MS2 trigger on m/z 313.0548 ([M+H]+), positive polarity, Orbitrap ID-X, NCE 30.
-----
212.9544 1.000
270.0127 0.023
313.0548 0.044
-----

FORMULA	C13H17BrN2O2
SMILES	COc1ccc(Br)cc1C(=O)N1CCN(C)CC1
